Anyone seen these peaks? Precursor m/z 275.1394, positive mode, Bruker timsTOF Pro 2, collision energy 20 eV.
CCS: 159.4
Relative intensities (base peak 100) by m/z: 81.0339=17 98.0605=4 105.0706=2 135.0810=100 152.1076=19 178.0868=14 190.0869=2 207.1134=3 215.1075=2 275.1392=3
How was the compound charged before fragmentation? [M+H]+. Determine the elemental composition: C15H18N2O3. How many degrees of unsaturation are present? 8. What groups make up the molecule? methoxy; urea; benzene ring; furan. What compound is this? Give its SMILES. COc1ccccc1CCNC(=O)NCc1ccco1.
